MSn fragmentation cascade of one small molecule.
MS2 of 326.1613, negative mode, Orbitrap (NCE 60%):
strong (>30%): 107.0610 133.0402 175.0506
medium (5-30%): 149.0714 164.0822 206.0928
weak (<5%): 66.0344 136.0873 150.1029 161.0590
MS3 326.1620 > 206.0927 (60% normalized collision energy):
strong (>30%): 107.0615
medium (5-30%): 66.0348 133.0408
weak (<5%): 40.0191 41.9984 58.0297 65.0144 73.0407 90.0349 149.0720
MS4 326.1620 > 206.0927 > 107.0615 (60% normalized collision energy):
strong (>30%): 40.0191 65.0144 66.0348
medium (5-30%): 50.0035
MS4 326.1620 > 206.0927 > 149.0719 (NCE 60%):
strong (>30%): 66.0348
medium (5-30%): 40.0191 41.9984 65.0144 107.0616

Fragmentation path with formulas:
C17H20N5O2- -(C7H8N2)-> C10H12N3O2- -(C4H5NO2)-> C6H7N2-
C17H20N5O2- -(C7H8N2)-> C10H12N3O2- -(C2H3NO)-> C8H9N2O-
adduct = [M-H]-
formula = C17H21N5O2
smiles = C(C(=O)Nc1cccc(NC(C)=O)c1)N1Cc2cn[nH]c2C(C)C1
